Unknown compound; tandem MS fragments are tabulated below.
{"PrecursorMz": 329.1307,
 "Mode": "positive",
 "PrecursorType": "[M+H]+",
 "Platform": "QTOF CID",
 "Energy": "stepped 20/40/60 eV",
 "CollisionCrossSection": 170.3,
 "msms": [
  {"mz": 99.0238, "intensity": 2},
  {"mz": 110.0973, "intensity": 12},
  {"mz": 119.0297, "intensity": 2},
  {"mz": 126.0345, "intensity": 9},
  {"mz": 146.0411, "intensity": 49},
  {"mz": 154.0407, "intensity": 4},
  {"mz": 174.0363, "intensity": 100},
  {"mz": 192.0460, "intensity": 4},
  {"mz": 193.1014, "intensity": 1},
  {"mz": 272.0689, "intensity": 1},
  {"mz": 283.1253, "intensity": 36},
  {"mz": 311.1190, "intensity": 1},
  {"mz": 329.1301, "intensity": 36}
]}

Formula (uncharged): C18H17FN2O3
Groups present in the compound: carboxylic acid, amide, benzene ring, pyridine, pyrrolidine, aryl fluoride
Structure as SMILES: c1cnc2c(C(=O)N3CC4CCCC4C3C(=O)O)cc(F)cc2c1
